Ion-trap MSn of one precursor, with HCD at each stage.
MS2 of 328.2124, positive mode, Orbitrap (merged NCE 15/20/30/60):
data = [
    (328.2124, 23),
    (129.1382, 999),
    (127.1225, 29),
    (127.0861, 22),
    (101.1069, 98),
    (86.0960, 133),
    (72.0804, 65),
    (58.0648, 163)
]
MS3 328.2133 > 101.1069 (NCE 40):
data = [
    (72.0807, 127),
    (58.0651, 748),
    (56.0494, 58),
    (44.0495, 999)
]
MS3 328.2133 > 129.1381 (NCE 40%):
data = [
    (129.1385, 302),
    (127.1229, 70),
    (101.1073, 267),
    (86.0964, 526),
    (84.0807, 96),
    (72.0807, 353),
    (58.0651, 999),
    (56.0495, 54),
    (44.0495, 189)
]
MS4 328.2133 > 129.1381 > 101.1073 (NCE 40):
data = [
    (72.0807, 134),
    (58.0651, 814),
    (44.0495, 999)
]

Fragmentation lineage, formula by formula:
C18H26N5O+ -(C13H13N3O)-> C5H13N2+
C18H26N5O+ -(C11H9N3O)-> C7H17N2+ -(C2H4)-> C5H13N2+
ADDUCT	[M+H]+
FORMULA	C18H25N5O
SMILES	c1cccc(Cn2cc(NC(=O)N3CCCN(CC)CC3)cn2)c1
